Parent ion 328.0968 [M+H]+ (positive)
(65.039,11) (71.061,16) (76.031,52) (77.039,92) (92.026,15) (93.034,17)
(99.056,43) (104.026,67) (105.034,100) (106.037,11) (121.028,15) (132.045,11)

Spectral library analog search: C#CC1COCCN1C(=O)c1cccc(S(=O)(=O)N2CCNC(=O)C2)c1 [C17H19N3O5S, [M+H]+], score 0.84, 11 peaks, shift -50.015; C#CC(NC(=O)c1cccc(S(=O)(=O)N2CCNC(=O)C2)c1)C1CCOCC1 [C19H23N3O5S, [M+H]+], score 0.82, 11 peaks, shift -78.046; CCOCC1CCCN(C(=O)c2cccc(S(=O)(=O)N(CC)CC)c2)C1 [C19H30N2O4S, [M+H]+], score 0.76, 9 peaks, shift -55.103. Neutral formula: C13H17N3O5S. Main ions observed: 105.034 C7H5O+; 77.039 C6H5+; 76.031 C6H4+. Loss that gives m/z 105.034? C6H13N3O4S. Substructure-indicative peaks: 105.034 = benzoyl; 77.039 = phenyl. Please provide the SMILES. CON(C)C(=O)c1cccc(S(=O)(=O)N2CCNC(=O)C2)c1. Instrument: Bruker timsTOF Pro 2. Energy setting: 60 eV. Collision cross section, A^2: 166.8.
